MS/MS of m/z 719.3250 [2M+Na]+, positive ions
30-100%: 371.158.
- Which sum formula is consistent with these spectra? C18H24N2O5
- MS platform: Bruker timsTOF Pro 2
- Collision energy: 20 eV
- CCS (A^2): 251.8
